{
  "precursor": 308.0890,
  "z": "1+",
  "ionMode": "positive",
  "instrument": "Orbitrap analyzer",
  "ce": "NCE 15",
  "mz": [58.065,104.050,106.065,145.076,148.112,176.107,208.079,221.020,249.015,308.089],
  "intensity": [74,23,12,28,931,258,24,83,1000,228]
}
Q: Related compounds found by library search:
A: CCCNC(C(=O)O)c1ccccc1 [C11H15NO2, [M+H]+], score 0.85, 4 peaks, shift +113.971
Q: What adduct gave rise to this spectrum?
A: [M+H]+
Q: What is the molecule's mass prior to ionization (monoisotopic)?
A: 307.0813
Q: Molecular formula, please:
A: C14H17N3OS2
Q: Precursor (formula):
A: C14H18N3OS2+
Q: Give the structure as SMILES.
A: Cc1nnc(SC(C(=O)NC(C)C)c2ccccc2)s1
